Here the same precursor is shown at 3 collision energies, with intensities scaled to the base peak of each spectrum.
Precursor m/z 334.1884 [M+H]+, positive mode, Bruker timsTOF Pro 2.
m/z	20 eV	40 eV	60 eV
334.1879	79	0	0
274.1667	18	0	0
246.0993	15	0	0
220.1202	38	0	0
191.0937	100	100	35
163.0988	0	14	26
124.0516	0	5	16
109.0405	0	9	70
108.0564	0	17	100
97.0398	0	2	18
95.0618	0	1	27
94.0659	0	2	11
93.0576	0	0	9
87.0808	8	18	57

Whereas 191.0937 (C9H11N4O+) is the most intense fragment under gentle conditions, 108.0564 (C5H6N3+) prevails under harsh ones.
formula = C16H23N5O3
smiles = COC(C(=O)N1CC(C)(c2nnc(-c3cn(C)cn3)o2)C1)C(C)C
